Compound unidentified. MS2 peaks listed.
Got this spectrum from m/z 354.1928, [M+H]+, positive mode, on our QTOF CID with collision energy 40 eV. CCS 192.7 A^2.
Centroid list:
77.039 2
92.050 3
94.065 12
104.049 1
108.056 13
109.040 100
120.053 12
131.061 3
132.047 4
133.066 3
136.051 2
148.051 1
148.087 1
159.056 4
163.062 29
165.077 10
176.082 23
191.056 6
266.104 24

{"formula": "C19H23N5O2", "smiles": "CCC(CC)n1nc(C)cc1-c1nc(CC(=O)Nc2ccccc2)no1", "name": "2-{5-[3-methyl-1-(pentan-3-yl)-1H-pyrazol-5-yl]-1,2,4-oxadiazol-3-yl}-N-phenylacetamide"}
